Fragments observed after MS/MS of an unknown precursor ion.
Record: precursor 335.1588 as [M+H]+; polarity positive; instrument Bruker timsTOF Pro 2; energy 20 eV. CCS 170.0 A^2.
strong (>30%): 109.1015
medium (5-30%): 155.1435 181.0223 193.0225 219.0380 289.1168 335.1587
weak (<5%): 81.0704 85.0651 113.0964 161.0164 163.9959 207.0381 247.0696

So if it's [M+H]+, the molecule itself is 335.1588 - 1.0073 = 334.1515 Da.
Formula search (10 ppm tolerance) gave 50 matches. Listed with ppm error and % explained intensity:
C15H21F3N2O3 +3.3 ppm, 100%
C13H18N8O3 +4.0 ppm, 97%
C20H24ClFO +4.6 ppm, 97%
C12H22N4O7 +8.0 ppm, 99%
Of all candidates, C15H21F3N2O3 explains the product ions best (+3.3 ppm, RDBE 5).
Annotated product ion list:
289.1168 C13H16F3N2O2+, loss of ethanol (C2H6O)
219.0380 C8H6F3N2O2+, loss of C7H16O
193.0225 C6H4F3N2O2+, loss of C9H18O
181.0223 C5H4F3N2O2+, loss of C10H18O
163.9959 C5HF3NO2+, loss of C10H21NO
155.1435 C10H19O+, loss of C5H3F3N2O2
109.1015 C8H13+, loss of C7H9F3N2O3
Confirmed: CCOC1CC(NC(=O)c2ncoc2C(F)(F)F)C1(CC)CC (C15H21F3N2O3).
